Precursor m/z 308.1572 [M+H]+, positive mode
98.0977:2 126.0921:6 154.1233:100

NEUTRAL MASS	307.1496
FORMULA	C16H19F2N3O
GROUPS	lactam, aniline nitrogen, nitrile, benzene ring, aryl fluoride
SMILES	C1CCCC(=O)N(CCCNc2c(F)cc(C#N)cc2F)C1
INSTRUMENT	Bruker timsTOF Pro 2
COLLISION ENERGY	20 eV
CCS	171.9
